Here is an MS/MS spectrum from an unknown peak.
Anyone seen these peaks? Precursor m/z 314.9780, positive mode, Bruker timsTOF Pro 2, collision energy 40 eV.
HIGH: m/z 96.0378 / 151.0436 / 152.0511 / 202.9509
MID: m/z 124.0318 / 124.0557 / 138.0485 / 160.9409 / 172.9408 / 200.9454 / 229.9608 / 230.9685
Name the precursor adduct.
[M+H-CH3OH]+
Proposed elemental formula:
C12H12BrFN2O4
How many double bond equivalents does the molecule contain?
7
SMILES:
COCc1nn(CCOc2cc(F)cc(Br)c2)c(=O)o1
